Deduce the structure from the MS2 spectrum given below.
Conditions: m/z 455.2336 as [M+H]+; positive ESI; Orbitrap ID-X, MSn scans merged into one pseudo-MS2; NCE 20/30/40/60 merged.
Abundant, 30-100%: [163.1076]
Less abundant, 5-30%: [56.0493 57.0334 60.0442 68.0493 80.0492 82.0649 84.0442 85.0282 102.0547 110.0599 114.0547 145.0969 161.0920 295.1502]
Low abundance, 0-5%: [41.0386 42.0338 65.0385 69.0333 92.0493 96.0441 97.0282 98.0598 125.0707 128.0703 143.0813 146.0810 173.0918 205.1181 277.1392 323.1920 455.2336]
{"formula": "C17H34N4O10", "smiles": "NCC1OC(OC2C(N)CC(N)C(O)C2OC2OC(CO)C(O)C2O)C(N)C(O)C1O", "name": "ribostamycin"}
